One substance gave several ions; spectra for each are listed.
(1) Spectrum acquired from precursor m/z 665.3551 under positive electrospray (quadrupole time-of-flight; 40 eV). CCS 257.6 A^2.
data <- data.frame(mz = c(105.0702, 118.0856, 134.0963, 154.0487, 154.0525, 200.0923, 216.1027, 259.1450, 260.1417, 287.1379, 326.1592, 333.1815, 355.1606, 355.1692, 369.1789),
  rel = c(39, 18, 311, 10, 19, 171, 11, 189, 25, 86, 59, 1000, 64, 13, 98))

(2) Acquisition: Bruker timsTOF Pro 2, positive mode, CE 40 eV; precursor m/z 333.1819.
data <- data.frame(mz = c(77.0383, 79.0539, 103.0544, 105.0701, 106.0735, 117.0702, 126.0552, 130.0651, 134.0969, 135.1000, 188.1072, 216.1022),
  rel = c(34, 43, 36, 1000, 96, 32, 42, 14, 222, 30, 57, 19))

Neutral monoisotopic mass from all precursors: 332.1739 from 665.3551 as [2M+H]+, 332.1746 from 333.1819 as [M+H]+.
1. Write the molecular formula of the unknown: C18H24N2O4
2. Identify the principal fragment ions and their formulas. from the [2M+H]+ precursor, 333.1815 C18H25N2O4+, 287.1379 C16H19N2O3+, 259.1450 C15H19N2O2+, 200.0923 C9H14NO4+, 134.0963 C9H12N+
3. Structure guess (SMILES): CCOC(=O)C(C)NC(=O)C1CC(=O)N(CCc2ccccc2)C1
